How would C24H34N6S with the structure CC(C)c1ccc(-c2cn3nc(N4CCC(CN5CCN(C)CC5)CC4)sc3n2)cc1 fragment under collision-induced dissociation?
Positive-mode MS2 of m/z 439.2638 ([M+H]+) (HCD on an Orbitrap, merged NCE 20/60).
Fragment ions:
LARGE [> 30 %]: 190.0685	175.0324	123.0912	117.0568	70.0646	113.1068	217.0798. MEDIUM [5–30 %]: 439.2652	148.0212	242.0751	144.0804	159.1040	98.0833	69.0693	181.1699	81.0693.
